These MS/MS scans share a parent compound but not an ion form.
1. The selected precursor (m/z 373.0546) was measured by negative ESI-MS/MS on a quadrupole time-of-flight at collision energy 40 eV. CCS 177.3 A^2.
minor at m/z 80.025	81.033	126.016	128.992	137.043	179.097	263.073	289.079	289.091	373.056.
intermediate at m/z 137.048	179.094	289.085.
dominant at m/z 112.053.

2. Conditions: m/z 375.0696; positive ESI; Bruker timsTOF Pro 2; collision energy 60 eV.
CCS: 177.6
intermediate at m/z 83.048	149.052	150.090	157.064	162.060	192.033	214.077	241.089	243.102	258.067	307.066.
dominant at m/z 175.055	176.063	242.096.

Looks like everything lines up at 374.0619 from 373.0546 as [M-H]-; 374.0623 from 375.0696 as [M+H]+ neutral.
{"formula": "C14H16ClFN4O3S", "fragments": "from the [M-H]- precursor, 179.094 C8H11N4O-, 128.992 C6H3ClF-, 80.025 C3H2N3-", "smiles": "COCc1nc2n(n1)CCCC2NS(=O)(=O)c1c(F)cccc1Cl"}
